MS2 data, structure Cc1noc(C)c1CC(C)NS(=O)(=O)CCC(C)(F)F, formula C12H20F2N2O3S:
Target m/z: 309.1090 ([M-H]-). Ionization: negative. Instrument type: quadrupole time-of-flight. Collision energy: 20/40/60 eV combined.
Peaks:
strong (>30%): 217.066 [C8H13N2O3S-] 153.104 289.105 [C12H18FN2O3S-] 309.108 [C12H19F2N2O3S-]
medium (5-30%): 110.061 [C6H8NO-]
weak (<5%): 63.963 [O2S-]
Ion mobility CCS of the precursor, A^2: 174.8
